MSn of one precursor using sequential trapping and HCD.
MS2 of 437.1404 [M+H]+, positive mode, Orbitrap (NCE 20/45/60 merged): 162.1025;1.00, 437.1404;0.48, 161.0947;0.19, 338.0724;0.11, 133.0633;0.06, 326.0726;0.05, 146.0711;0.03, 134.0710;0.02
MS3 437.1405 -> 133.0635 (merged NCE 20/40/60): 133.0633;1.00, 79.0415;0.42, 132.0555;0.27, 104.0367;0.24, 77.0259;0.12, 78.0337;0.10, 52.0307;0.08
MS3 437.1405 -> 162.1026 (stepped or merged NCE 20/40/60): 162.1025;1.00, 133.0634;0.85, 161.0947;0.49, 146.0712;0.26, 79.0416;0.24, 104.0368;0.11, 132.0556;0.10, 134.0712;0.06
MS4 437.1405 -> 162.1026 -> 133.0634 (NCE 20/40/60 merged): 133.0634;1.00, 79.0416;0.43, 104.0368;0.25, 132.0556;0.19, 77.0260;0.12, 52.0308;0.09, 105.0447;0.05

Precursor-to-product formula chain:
C20H26ClN4O3S+ -(C13H19ClNO3S)-> C7H7N3+
C20H26ClN4O3S+ -(C11H14ClNO3S)-> C9H12N3+ -(C2H5)-> C7H7N3+
1. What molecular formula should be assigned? C20H25ClN4O3S
2. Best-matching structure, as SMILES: c12nc(CNC(=O)C3CCC3)n(CC)c1CN(S(=O)(=O)c1ccc(Cl)cc1)CC2
